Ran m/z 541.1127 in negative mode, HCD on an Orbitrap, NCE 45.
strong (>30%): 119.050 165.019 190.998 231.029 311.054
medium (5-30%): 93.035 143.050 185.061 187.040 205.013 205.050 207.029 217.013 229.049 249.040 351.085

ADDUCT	[M-H]-
FORMULA	C30H22O10
NAME	Rhusflavone
SMILES	O=C1CC(c2ccc(O)cc2)Oc2cc(O)c(-c3c(O)cc(O)c4c3OC(c3ccc(O)cc3)CC4=O)c(O)c21
MAIN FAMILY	Anacardiaceae
